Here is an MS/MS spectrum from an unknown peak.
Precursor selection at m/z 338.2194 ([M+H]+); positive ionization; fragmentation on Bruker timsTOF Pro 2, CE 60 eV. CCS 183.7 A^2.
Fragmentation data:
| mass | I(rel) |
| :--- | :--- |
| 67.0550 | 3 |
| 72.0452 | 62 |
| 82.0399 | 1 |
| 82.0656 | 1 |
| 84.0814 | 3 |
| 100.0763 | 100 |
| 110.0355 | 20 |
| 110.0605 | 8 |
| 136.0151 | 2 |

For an [M+H]+ ion, the uncharged species has mass 338.2194 - 1.0073 = 337.2121 Da.
The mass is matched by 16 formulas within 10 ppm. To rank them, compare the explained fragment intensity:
C16H27N5O3 +2.2 ppm, 100%
C21H27N3O -9.8 ppm, 99%
C13H28FN5O4 -1.2 ppm, 95%
C10H28N9O2P +5.2 ppm, 89%
C11H25F2N9O -8.6 ppm, 89%
Since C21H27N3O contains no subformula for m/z 136.0151, and C16H27N5O3 yields C5H2N3O2+, the latter is preferred.
With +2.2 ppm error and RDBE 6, C16H27N5O3 fits the fragments better than the alternatives.
Sub-formulas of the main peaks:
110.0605 C6H8NO+, loss of C10H20N4O2
110.0355 C4H4N3O+, loss of C12H24N2O2
100.0763 C5H10NO+, loss of C11H18N4O2
84.0814 C5H10N+, loss of C11H18N4O3; tetrahydropyridinium (piperidine type)
72.0452 C3H6NO+, loss of C13H22N4O2
Annotated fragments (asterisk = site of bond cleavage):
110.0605 *C(=O)N1CCC(*)CC1
110.0355 *C(=O)c1ncn(*)c1N
100.0763 *C(=O)N(CC)CC
84.0814 *C1CCN(*)CC1
Final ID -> CCOC(=O)c1ncn(C2CCN(C(=O)N(CC)CC)CC2)c1N | C16H27N5O3
